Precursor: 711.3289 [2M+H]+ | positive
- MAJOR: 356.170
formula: C16H20F3N5O
instrument: Bruker timsTOF Pro 2
collision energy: 20 eV
ccs: 245.2
